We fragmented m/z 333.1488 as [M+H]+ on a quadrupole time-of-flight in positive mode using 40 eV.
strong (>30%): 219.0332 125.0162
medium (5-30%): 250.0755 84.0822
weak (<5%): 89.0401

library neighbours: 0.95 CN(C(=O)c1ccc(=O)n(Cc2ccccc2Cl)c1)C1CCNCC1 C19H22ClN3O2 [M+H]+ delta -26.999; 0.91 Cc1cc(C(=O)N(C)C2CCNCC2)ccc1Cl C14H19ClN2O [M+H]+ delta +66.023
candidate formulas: C17H21ClN4O (+3.4 ppm), C12H21FN6O2S (-4.7 ppm), C17H29ClS2 (+4.8 ppm), C15H17FN6O2 (+5.5 ppm); 56 CHNOPSFCl formulas within 10 ppm
formula: C17H21ClN4O
fragments: 250.0755 C12H13ClN3O+; 219.0332 C11H8ClN2O+; 125.0162 C7H6Cl+; 84.0822 C5H10N+
diagnostic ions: 125.0162 = chlorobenzyl; 84.0822 = tetrahydropyridinium (piperidine type)
groups: amide, secondary amine, benzene ring, piperidine, pyrazole, aryl chloride
smiles: CN(C(=O)c1cnn(Cc2ccccc2Cl)c1)C1CCNCC1
name: 1-[(2-chlorophenyl)methyl]-N-methyl-N-(piperidin-4-yl)-1H-pyrazole-4-carboxamide
